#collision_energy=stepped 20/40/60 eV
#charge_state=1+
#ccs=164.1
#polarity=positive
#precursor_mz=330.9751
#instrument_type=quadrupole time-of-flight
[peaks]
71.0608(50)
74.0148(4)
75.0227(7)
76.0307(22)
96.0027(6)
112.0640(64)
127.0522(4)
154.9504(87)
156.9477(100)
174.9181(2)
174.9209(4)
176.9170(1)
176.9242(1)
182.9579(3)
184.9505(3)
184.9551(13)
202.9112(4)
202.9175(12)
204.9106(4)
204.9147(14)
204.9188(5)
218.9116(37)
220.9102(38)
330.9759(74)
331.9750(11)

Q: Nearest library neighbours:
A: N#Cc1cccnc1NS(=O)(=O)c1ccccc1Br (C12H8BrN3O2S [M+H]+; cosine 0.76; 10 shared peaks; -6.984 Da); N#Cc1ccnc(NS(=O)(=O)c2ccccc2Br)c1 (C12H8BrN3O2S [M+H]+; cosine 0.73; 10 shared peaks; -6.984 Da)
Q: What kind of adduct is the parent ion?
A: [M+H]+
Q: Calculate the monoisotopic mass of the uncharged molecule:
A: 329.9674
Q: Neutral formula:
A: C11H11BrN2O3S
Q: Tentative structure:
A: CCc1noc(CS(=O)(=O)c2ccc(Br)cc2)n1
Q: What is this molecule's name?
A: 5-[(4-bromobenzenesulfonyl)methyl]-3-ethyl-1,2,4-oxadiazole
